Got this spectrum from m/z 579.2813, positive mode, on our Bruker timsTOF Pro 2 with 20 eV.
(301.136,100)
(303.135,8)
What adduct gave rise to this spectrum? [2M+Na]+. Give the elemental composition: C15H22N2OS. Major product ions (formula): 301.136 C15H22N2NaOS+.
